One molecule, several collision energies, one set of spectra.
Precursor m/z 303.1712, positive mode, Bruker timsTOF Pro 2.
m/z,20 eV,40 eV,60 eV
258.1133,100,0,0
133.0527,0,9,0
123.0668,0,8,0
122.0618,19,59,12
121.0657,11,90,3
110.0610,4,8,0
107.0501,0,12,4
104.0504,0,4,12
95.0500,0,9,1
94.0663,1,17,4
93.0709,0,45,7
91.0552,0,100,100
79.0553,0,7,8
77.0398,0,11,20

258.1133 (C15H16NO3+) rules the low-energy spectrum, and 91.0552 (C7H7+) rules the high-energy one.
Adduct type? [M+H]+. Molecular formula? C17H22N2O3. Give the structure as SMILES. Cc1ccc(OCC(=O)NCC(c2ccco2)N(C)C)cc1.
